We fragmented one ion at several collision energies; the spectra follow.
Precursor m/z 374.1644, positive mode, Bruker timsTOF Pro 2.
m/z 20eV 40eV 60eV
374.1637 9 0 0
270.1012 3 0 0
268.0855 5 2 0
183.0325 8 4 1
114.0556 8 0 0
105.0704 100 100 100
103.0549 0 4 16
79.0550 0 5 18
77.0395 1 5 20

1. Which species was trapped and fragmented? [M+H]+
2. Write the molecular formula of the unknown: C20H24ClN3O2
3. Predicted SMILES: CCN(Cc1ccccc1C)c1ncc(C(=O)N2CCOCC2)cc1Cl
